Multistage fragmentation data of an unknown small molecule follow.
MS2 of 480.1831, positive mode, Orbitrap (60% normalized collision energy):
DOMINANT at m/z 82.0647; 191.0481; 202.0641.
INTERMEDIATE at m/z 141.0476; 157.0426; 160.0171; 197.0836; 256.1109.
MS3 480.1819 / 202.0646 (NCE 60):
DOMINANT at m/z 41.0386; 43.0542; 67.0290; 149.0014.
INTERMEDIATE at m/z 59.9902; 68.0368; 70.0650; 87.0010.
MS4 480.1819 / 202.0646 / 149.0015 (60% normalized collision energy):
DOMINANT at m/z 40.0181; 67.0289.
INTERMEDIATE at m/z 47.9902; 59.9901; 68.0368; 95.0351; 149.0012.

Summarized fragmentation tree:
C22H31ClN5O3S+, minus C15H19ClN2O gives C7H12N3O2S+
Give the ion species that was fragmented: [M+H]+
Composition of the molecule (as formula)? C22H30ClN5O3S
Compound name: 1-(3-CHLOROPHENYL)-4-(1-{[1-(PROPAN-2-YL)-1H-IMIDAZOL-4-YL]SULFONYL}PIPERIDINE-4-CARBONYL)PIPERAZINE
Molecular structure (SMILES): CC(C)n1cnc(S(=O)(=O)N2CCC(C(=O)N3CCN(c4cccc(Cl)c4)CC3)CC2)c1
